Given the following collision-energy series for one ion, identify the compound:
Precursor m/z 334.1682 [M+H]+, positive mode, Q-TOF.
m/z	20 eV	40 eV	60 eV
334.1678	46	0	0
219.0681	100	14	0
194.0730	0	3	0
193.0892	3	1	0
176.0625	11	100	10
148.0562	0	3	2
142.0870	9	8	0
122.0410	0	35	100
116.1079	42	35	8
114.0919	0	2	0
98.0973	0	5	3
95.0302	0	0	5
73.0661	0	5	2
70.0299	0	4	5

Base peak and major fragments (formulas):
219.0681 C10H8FN4O+, 176.0625 C9H7FN3+, 116.1079 C6H14NO+
Molecular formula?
C16H20FN5O2
Predicted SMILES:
CC1(C)CN(C(=O)NCc2nc(-c3ccc(F)cc3)n[nH]2)CCO1
What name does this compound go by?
N-{[3-(4-fluorophenyl)-1H-1,2,4-triazol-5-yl]methyl}-2,2-dimethylmorpholine-4-carboxamide
